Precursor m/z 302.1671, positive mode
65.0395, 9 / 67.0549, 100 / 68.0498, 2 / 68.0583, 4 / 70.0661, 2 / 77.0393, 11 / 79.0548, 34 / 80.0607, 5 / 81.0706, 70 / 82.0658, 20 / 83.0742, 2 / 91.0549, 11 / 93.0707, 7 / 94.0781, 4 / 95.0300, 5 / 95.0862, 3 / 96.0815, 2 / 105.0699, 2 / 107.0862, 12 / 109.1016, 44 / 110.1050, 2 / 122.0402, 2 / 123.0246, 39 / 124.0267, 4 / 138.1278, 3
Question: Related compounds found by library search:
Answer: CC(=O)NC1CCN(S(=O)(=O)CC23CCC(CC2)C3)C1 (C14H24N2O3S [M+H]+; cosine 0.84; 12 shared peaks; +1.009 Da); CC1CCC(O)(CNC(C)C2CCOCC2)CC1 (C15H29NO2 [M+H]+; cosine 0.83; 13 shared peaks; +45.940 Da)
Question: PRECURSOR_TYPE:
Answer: [M+H]+
Question: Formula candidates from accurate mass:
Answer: C19H24ClN (+0.3 ppm), C9H22ClF2N7 (+1.6 ppm), C17H20FN3O (+2.6 ppm), C13H26ClF2NO2 (-7.3 ppm), C14H24FN3OS (-8.6 ppm); 20 CHNOPSFCl formulas within 10 ppm
Question: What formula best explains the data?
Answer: C17H20FN3O
Question: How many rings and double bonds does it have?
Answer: 9
Question: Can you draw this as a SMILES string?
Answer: CC(NCc1noc(-c2ccccc2F)n1)C1CC1C1CC1
Question: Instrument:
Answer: Bruker timsTOF Pro 2
Question: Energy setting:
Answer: 40 eV
Question: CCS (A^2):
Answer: 174.9
